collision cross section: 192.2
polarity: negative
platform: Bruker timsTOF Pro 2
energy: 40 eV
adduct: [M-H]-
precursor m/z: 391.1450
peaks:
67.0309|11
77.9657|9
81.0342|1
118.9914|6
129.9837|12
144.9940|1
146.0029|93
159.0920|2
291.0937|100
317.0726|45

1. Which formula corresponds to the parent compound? C18H24N4O4S
2. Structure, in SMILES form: CC(C)(C)OC(=O)NCc1ccc2c(c1)CCC2NS(=O)(=O)c1cn[nH]c1
